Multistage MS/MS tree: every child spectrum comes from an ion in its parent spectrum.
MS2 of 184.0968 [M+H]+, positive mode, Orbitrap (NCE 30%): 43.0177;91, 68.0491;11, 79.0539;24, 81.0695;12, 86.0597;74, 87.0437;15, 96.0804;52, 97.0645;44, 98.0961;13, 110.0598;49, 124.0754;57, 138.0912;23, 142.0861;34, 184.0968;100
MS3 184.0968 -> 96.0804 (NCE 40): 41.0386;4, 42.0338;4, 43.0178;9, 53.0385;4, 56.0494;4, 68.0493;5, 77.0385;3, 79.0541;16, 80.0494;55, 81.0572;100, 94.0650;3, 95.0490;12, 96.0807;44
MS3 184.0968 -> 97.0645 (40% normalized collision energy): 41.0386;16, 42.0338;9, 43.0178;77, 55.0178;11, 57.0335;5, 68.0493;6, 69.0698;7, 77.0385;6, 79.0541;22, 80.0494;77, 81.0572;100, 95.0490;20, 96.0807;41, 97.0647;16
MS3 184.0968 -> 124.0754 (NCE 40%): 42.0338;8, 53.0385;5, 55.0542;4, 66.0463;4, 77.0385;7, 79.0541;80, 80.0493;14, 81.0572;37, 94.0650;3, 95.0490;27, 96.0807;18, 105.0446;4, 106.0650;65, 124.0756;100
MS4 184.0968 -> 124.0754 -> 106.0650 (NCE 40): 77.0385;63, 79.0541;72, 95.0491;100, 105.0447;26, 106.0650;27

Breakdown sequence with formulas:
C9H14NO3+ -(C3H4O3)-> C6H10N+
C9H14NO3+ -(C2H4O2)-> C7H10NO+ -(H2O)-> C7H8N+
formula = C9H13NO3
name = 3-(dimethyl-1,2-oxazol-4-yl)-2-methylpropanoic acid
smiles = Cc1noc(C)c1CC(C)C(=O)O
